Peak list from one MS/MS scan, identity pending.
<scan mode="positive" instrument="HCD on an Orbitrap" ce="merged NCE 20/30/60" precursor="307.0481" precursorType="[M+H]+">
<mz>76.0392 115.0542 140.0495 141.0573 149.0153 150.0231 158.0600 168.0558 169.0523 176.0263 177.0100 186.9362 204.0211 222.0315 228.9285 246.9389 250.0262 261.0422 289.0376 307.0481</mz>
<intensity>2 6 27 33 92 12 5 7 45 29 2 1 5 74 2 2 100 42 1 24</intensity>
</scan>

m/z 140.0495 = C10H6N+. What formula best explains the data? C14H11ClN2O4. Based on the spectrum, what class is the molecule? Amino acids, peptides, and analogues. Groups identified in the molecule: carboxylic acid; amide; benzene ring; pyridine; aryl chloride. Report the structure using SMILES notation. O=C(O)CNC(=O)c1ncc(-c2cccc(Cl)c2)cc1O. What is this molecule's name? Vadadustat.
